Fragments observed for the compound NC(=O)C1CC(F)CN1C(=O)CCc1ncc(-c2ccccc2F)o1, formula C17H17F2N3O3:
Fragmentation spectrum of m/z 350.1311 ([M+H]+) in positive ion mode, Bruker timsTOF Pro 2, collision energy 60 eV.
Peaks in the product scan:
M/Z = 101.0392; 115.0546; 121.0452; 123.0249; 135.0610; 176.0508; 190.0672
Abundance = 12; 4; 100; 7; 6; 17; 2
